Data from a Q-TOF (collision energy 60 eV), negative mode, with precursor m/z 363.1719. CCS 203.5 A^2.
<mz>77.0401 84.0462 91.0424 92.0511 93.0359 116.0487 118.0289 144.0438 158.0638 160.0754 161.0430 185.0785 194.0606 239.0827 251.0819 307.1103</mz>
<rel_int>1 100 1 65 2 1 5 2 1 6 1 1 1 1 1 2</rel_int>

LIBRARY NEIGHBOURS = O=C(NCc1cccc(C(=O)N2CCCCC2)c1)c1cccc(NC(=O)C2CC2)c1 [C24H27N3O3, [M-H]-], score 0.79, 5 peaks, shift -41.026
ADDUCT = [M-H]-
CANDIDATE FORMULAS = C22H24N2O3 (+1.3 ppm), C20H29O4P (-3.2 ppm), C14H25FN4O6 (+9.2 ppm), C19H25F5O (-9.3 ppm); 62 CHNOPSFCl formulas within 10 ppm
FORMULA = C22H24N2O3
PRECURSOR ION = C22H23N2O3-
FRAGMENTS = 160.0754 C10H10NO-, 118.0289 C7H4NO-, 92.0511 C6H6N-, 84.0462 C4H6NO-
SMILES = O=C(Nc1cccc(COCC2CC2)c1)c1cccc(NC(=O)C2CC2)c1
NAME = 3-cyclopropaneamido-N-{3-[(cyclopropylmethoxy)methyl]phenyl}benzamide
